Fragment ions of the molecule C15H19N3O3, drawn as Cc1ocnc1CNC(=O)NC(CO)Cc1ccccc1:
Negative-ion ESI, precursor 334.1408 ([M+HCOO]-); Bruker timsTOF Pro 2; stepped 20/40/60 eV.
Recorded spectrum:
82.0307 | 3% C4H4NO-; 94.0304 | 2% C5H4NO-; 109.0405 | 20% C5H5N2O-; 111.0562 | 10% C5H7N2O-; 154.0618 | 100% C6H8N3O2-; 176.0715 | 6% C10H10NO2-; 288.1351 | 75% C15H18N3O3-; 334.1405 | 3%
CCS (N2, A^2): 180.7
